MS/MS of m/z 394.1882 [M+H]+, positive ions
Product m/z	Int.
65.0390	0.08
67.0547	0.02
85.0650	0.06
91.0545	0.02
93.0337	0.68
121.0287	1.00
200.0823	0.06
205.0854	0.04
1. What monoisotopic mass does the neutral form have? 393.1801
2. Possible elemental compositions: C16H32ClF3NO2P (-0.5 ppm), C10H26ClF2N9O3 (-1.5 ppm), C21H23N5O3 (+2.1 ppm), C15H28ClN5O5 (+7.7 ppm), C13H30F3N5OS2 (-8.8 ppm); 82 CHNOPSFCl formulas within 10 ppm
3. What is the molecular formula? C21H23N5O3
4. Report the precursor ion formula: C21H24N5O3+
5. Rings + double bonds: 13
6. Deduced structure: Cc1ccc(-n2nc(C)cc2NC(=O)c2cccc(OCC3CCCO3)c2)nn1
7. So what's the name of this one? N-[3-methyl-1-(6-methylpyridazin-3-yl)-1H-pyrazol-5-yl]-3-[(oxolan-2-yl)methoxy]benzamide
8. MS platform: Bruker timsTOF Pro 2
9. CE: 60 eV
10. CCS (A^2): 192.8
